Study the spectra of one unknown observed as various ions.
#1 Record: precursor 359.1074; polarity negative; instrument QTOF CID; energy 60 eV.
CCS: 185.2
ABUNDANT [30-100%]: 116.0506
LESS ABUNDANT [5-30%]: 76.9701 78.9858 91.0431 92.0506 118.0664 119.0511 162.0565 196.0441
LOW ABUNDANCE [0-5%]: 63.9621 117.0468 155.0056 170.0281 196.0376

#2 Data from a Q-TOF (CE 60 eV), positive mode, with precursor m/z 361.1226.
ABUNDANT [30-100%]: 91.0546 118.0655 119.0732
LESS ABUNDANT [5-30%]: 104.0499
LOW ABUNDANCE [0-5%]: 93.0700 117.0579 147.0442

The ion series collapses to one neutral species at 360.1147 from 359.1074 as [M-H]-, 360.1153 from 361.1226 as [M+H]+.
Question: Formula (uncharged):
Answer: C18H20N2O4S
Question: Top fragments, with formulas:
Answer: from the [M+H]+ precursor, 119.0732 C8H9N+, 118.0655 C8H8N+, 117.0579 C8H7N+, 104.0499 C7H6N+, 91.0546 C7H7+
Question: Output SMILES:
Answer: S(C)(=O)(=O)Nc1ccccc1C(C)NC(=O)c1ccc2c(c1)COC2
